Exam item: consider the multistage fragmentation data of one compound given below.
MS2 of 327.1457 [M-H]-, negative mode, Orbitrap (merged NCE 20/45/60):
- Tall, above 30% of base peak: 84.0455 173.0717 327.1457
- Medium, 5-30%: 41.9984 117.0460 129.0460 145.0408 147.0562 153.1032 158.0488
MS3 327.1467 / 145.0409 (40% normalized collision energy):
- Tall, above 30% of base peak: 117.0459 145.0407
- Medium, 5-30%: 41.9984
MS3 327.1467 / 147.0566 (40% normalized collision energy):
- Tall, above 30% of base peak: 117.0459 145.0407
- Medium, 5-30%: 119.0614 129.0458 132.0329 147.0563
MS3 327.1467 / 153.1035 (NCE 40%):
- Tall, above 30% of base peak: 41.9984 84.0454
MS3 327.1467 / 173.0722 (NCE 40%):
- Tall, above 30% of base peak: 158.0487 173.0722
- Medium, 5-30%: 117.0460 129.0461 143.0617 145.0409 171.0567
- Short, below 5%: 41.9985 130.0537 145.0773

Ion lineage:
C17H19N4O3-, minus C9H14N2O2 gives C8H5N2O-
C17H19N4O3-, minus C9H12N2O2 gives C8H7N2O-
C17H19N4O3-, minus C9H6N2O2 gives C8H13N2O-
C17H19N4O3-, minus C7H10N2O2 gives C10H9N2O-
FORMULA: C17H20N4O3
SMILES: O=C(C1CC1)N1CCN(C(=O)C2CC(=O)Nc3ncccc32)CC1
